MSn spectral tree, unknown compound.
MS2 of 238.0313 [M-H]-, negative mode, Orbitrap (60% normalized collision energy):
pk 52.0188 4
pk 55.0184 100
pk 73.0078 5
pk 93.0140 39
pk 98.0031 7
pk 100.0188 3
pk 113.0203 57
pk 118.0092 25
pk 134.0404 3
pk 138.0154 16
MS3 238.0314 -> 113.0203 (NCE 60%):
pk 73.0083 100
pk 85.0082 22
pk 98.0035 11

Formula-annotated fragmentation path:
C11H6F2NO3- -(C5H3NO3)-> C6H3F2-
{"formula": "C11H7F2NO3", "smiles": "O=C(O)Cc1coc(-c2ccc(F)c(F)c2)n1"}
